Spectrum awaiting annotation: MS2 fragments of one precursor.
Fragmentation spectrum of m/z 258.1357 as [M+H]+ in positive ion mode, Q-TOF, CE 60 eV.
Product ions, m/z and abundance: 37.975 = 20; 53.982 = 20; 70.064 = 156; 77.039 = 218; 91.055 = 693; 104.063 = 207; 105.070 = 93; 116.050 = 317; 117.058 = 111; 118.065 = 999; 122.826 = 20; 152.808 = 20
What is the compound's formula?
C13H15N5O
Compound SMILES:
Cc1ccc(-c2nnn(CC(=O)NC3CC3)n2)cc1
Name:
N-cyclopropyl-2-[5-(4-methylphenyl)-2H-1,2,3,4-tetrazol-2-yl]acetamide
